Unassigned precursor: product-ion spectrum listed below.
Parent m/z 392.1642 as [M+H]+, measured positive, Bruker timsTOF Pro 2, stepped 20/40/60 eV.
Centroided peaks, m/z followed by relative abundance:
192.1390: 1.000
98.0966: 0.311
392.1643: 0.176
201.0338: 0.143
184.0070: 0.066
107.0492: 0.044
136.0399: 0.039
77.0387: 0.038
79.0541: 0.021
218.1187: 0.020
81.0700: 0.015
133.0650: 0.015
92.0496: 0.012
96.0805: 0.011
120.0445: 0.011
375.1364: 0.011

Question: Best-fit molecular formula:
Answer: C19H25N3O4S
Question: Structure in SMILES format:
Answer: Cc1[nH]c(C(=O)N2CCC(COc3ccccc3)CC2)c(C)c1S(N)(=O)=O
